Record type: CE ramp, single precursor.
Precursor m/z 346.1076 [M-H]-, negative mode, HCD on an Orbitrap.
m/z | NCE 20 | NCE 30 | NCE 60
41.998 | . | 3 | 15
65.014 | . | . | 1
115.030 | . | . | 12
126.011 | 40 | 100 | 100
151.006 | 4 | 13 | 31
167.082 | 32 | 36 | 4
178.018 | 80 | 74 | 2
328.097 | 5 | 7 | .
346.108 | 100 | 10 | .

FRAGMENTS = 178.018 C8H5ClN3-; 167.082 C8H11N2O2-; 41.998 CNO-
FORMULA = C16H18ClN5O2
SMILES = NC(=O)C1(NC(=O)c2cnn(-c3ccc(Cl)cc3)n2)CCCCC1
